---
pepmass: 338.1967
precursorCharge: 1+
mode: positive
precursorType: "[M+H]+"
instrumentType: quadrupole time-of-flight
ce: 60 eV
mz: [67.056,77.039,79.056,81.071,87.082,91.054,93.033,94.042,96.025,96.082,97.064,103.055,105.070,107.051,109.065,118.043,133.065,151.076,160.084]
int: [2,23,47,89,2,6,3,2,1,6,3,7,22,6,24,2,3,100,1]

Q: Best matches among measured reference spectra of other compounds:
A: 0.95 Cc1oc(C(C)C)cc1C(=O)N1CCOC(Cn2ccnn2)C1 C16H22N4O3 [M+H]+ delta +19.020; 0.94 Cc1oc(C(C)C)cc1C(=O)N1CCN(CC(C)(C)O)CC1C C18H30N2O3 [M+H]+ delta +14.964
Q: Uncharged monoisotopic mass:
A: 337.1889
Q: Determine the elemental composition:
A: C18H27NO5
Q: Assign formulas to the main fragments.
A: 151.076 C9H11O2+; 81.071 C6H9+; 79.056 C6H7+
Q: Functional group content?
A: carboxylic acid; amide; furan
Q: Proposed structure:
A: c1(C)oc(C(C)C)cc1C(=O)NC1(C(=O)O)CC(OCC)C1(C)C
